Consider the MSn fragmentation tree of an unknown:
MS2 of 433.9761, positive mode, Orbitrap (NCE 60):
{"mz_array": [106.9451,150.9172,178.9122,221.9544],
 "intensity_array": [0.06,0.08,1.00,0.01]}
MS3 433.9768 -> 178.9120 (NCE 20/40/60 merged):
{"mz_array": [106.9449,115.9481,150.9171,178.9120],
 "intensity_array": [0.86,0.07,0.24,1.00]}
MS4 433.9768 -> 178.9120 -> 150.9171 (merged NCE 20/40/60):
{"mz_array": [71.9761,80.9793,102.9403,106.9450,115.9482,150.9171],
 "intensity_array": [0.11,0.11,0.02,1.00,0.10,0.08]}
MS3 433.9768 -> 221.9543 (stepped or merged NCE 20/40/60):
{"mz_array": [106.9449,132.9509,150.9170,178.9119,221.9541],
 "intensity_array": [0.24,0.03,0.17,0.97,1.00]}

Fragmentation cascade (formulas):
C16H12Cl2F2N3OS2+ -(C11H11F2N3S)-> C5HCl2OS+ -(CO)-> C4HCl2S+
C16H12Cl2F2N3OS2+ -(C9H6F2N2S)-> C7H6Cl2NOS+
Adduct: [M+H]+
Formula: C16H11Cl2F2N3OS2
Smiles: O=C(c1cc(Cl)sc1Cl)N1CCN(c2nc3c(F)cc(F)cc3s2)CC1
